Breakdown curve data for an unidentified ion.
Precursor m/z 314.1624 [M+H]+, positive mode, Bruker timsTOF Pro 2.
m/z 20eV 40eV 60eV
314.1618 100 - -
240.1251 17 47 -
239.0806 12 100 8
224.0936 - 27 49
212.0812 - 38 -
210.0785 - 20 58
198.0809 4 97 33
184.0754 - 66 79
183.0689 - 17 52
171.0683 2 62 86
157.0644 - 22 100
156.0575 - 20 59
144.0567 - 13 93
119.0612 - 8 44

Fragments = 240.1251 C13H14N5+; 224.0936 C12H10N5+; 210.0785 C11H8N5+; 183.0689 C10H7N4+; 171.0683 C9H7N4+; 156.0575 C9H6N3+
Formula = C16H19N5O2
Smiles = CCOC(CC)C(=O)Nc1ccc(-n2ncc(C#N)c2N)cc1
